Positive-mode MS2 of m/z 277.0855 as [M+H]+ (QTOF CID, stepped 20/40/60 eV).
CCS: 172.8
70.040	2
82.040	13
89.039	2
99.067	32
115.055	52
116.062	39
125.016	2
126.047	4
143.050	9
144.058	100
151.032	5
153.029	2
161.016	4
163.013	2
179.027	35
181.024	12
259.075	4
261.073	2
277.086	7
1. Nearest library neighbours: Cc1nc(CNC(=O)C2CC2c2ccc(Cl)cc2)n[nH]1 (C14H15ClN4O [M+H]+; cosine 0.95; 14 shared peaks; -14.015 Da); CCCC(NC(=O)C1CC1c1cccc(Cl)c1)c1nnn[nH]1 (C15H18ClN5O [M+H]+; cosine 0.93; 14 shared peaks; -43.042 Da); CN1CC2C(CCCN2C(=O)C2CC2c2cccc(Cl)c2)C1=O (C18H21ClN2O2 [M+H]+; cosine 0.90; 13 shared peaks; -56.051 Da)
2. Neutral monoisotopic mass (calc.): 276.0778
3. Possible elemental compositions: C13H13ClN4O (+1.6 ppm), C13H21ClS2 (+3.3 ppm), C12H18Cl2N2O (-5.1 ppm), C10H19ClF2O2S (+7.2 ppm), C8H15F3N2O3S (+9.7 ppm); 44 CHNOPSFCl formulas within 10 ppm
4. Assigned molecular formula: C13H13ClN4O
5. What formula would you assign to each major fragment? 179.027 C10H8ClO+, 116.062 C9H8+, 115.055 C9H7+, 99.067 C3H7N4+, 82.040 C3H4N3+
6. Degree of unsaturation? 9
7. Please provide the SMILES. O=C(NCc1nnc[nH]1)C1CC1c1ccc(Cl)cc1
